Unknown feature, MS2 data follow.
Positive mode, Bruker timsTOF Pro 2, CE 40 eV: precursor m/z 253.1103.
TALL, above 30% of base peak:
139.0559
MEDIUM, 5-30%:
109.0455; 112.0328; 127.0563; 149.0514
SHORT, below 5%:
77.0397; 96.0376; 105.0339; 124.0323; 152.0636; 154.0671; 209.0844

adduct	[M+H]+
formula	C11H13FN4O2
smiles	n1nnc(Cc2ccc(OC)c(F)c2)n1CCO
